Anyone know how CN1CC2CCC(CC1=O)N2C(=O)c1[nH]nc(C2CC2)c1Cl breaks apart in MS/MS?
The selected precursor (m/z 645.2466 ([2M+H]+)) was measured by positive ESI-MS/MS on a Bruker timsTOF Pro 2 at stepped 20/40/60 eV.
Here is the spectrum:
96.081 3 = C6H10N+;
169.017 3 = C7H6ClN2O+;
253.121 2 = C12H18ClN4+;
323.127 100 = C15H20ClN4O2+
CCS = 239.3
